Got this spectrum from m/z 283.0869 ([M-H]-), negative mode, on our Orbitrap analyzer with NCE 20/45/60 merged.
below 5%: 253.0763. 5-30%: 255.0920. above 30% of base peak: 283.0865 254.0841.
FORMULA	C19H12N2O
SMILES	O=Cc1c2[nH]c3ccccc3c2cc2[nH]c3ccccc3c12
NAME	FICZ
